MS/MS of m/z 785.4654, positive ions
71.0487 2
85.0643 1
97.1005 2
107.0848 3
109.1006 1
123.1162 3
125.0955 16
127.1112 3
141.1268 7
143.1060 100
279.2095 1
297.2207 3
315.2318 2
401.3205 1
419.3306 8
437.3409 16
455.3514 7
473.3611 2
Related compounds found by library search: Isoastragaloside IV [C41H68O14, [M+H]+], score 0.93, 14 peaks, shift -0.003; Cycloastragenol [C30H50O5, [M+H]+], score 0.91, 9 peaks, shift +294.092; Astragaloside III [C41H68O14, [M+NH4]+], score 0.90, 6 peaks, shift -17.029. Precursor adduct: [M+H]+. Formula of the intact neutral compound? C41H68O14. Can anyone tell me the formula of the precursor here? C41H69O14+. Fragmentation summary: 455.3514 C30H47O3+; 437.3409 C30H45O2+; 419.3306 C30H43O+; 143.1060 C8H15O2+; 141.1268 C9H17O+; 127.1112 C8H15O+; 125.0955 C8H13O+. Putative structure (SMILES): CC(C)(O)C1CCC(C)(C2C(O)CC3(C)C4CC(OC5OC(CO)C(O)C(O)C5O)C5C(C)(C)C(OC6OCC(O)C(O)C6O)CCC56CC46CCC23C)O1. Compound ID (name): Astragaloside IV. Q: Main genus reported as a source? Astragalus. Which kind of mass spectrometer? Orbitrap ID-X. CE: NCE 20%.
